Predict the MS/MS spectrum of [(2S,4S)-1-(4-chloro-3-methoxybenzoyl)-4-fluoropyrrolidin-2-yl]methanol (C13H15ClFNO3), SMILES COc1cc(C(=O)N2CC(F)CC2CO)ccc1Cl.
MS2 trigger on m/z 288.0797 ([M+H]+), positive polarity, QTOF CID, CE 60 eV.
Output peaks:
m/z,intensité
74.0155,6
75.0231,27
77.0389,100
97.9917,6
111.0002,85
113.0154,7
125.9870,96
141.0109,24
169.0055,8
Collision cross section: 163.8
